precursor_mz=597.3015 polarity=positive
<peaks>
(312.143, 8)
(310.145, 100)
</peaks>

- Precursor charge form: [2M+Na]+
- Calc. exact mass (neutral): 287.1555
- Best-fit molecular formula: C14H25NO3S
- MS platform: Bruker timsTOF Pro 2
- Energy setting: stepped 20/40/60 eV
- CCS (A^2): 246.8
